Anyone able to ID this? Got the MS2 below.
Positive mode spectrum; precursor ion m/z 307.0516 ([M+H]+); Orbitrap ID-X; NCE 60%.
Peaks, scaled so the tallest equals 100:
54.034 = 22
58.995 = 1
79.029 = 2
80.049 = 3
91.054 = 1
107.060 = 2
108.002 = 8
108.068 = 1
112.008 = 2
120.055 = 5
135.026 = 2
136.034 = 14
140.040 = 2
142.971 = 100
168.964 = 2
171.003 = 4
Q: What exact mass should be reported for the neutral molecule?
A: 306.0454
Q: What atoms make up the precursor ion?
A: C12H12ClN6S+
Q: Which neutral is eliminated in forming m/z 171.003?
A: C4H4N6
Q: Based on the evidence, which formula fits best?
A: C12H11ClN6S
Q: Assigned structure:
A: Clc1ccc(SCCNc2ccc3nnnn3n2)cc1
